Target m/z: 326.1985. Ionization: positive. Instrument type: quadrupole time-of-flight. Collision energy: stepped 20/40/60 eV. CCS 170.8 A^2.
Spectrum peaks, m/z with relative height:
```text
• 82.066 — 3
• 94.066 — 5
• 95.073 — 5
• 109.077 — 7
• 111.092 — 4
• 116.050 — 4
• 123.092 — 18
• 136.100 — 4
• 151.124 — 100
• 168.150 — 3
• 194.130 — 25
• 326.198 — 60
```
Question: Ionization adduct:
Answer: [M+H]+
Question: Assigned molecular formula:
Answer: C18H23N5O
Question: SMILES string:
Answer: Cc1nn(C)c(C)c1CC(C)NC(=O)NCc1cccc(C#N)c1
